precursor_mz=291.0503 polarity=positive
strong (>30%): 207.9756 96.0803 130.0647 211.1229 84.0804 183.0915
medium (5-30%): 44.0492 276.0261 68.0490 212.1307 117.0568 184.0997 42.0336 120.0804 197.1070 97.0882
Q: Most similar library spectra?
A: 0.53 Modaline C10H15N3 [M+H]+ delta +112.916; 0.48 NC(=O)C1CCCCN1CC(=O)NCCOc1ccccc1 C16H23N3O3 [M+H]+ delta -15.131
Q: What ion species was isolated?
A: [M+H-H2O]+
Q: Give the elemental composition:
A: C14H17BrN2O
Q: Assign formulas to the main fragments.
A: 207.9756 C9H7BrN+, 130.0647 C9H8N+, 96.0803 C6H10N+
Q: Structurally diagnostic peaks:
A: 130.0647 = indolylmethyl (quinolinium)
Q: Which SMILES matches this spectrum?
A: CN1CCCC1C(O)c1c[nH]c2ccc(Br)cc12
Q: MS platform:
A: Orbitrap ID-X
Q: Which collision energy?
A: 60% (normalized)
